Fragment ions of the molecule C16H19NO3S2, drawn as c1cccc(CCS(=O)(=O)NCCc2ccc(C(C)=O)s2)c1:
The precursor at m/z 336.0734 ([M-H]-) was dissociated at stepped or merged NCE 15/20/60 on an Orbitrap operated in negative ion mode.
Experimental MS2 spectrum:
                   mz RelativeIntensity (%)            annotation
=================================================================
              96.0033                     5                C5H4S-
              97.0111                     7                C5H5S-
             123.9981                    15               C6H4OS-
             139.0218                   100               C7H7OS-
             202.9841                     3             C7H7O3S2-
             232.0107                    43           C8H10NO3S2-
             336.0750                     3
